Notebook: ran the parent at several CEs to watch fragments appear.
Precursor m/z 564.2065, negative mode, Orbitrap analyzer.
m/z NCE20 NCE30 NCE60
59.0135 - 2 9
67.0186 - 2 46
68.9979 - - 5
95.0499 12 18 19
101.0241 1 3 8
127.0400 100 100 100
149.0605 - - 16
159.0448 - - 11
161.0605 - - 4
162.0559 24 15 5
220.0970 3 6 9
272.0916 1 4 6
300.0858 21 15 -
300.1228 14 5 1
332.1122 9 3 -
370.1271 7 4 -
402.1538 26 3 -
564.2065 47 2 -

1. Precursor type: [M-H]-
2. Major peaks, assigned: 402.1538 C21H24NO7-; 300.1228 C17H18NO4-; 162.0559 C9H8NO2-; 159.0448 C10H7O2-; 149.0605 C9H9O2-; 127.0400 C6H7O3-; 95.0499 C6H7O-; 67.0186 C4H3O-
3. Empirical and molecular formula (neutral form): C27H35NO12
4. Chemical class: Prenol lipids / Terpene glycosides
5. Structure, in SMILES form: C=CC1C(OC2OC(CO)C(O)C(O)C2O)OC=C(C(=O)OC)C1CC1c2cc(O)c(O)cc2CCN1C(C)=O
6. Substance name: Ipecoside
7. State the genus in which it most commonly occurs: Carapichea
